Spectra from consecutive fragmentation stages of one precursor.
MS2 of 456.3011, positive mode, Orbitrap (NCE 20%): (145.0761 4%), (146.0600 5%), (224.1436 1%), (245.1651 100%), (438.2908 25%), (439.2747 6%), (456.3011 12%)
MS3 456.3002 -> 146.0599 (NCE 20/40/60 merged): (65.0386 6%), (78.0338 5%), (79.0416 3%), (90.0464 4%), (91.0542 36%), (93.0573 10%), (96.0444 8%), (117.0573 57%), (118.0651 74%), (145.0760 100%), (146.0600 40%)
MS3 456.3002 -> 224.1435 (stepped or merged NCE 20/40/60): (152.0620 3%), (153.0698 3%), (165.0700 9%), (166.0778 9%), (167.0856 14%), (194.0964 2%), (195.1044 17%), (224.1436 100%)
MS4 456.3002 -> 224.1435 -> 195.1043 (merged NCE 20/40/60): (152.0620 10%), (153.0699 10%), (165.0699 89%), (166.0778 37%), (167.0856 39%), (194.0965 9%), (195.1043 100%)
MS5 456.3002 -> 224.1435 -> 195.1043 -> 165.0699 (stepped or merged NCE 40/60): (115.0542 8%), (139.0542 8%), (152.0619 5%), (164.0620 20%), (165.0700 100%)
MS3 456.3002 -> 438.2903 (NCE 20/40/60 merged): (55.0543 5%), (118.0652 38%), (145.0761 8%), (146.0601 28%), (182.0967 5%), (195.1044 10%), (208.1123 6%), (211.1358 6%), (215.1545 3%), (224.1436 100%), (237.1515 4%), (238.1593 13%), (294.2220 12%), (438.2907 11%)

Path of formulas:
C30H38N3O+ -(C21H30N2)-> C9H8NO+
C30H38N3O+ -(C14H20N2O)-> C16H18N+ -(C2H5)-> C14H13N+ -(CH4N)-> C13H9+
C30H38N3O+ -(H2O)-> C30H36N3+
1. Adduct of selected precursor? [M+H]+
2. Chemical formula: C30H37N3O
3. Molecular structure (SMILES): CCC(C)C(N)CN(C(=O)C1CC1c1ccccn1)c1ccc(-c2ccc(CCC)cc2)cc1
4. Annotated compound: (1R,2R)-2-PCCA
